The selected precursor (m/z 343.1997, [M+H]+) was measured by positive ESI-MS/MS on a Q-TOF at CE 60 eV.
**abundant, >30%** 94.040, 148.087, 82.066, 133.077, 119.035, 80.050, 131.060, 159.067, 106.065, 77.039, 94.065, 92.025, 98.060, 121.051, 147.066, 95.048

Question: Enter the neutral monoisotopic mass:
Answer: 342.1917
Question: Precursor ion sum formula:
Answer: C16H23N8O+
Question: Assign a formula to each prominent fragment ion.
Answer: 133.077 C8H9N2+; 131.060 C8H7N2+; 106.065 C7H8N+; 82.066 C5H8N+; 80.050 C5H6N+
Question: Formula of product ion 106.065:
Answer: C7H8N+
Question: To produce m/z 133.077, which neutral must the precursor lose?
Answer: C8H14N6O
Question: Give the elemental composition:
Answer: C16H22N8O
Question: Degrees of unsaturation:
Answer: 10
Question: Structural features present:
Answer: amide; aniline nitrogen; nitrile; piperidine
Question: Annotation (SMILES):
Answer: CCN(CC(C)C#N)C(=O)C1CCN(c2cncc3nnnn23)CC1
